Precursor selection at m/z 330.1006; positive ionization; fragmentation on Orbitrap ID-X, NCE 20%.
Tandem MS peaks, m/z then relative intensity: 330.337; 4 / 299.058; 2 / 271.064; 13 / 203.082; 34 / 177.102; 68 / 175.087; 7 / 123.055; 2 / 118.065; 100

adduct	[M+H]+
formula	C17H16ClN3O2
smiles	CNC(=O)C1Cc2ccccc2N1C(=O)Nc1ccccc1Cl
